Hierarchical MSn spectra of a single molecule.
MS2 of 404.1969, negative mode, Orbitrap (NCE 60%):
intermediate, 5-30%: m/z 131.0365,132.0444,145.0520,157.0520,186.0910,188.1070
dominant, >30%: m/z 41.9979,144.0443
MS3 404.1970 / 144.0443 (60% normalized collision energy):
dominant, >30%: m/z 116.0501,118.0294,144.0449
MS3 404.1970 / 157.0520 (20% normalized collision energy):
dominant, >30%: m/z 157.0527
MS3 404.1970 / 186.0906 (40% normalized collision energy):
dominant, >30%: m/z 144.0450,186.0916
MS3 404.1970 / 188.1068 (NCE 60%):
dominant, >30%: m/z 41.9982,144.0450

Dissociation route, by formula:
C24H26N3O3-, minus C12H12N2O2 gives C12H14NO-
Selected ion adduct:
[M-H]-
Formula:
C24H27N3O3
Can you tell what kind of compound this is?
Organic acids and derivatives > Carboxylic acids and derivatives
In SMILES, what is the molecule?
COc1ccc2[nH]cc(CCNC(=O)C(C(C)C)N3Cc4ccccc4C3=O)c2c1
Annotated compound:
EiM08-27874
